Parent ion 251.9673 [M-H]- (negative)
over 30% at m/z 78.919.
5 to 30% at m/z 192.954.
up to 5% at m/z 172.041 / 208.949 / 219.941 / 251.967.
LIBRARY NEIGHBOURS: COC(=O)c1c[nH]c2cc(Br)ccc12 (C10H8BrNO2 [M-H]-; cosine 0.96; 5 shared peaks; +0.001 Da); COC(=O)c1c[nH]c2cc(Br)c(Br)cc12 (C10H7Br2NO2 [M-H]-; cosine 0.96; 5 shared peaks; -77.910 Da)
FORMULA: C10H8BrNO2
PRECURSOR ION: C10H7BrNO2-
FRAGMENTS: 219.941 C9H3BrNO-, 192.954 C8H4BrN-, 78.919 Br-
NEUTRAL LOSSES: CH4O (methanol) to 219.941
DIAGNOSTIC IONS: 78.919 = bromide
RDBE: 7
CLASS: Organoheterocyclic compounds / Indoles and derivatives
GROUPS: ester; methoxy; benzene ring; indole; aryl bromide
SMILES: COC(=O)c1c[nH]c2ccc(Br)cc12
INSTRUMENT: Orbitrap ID-X
COLLISION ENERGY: NCE 60
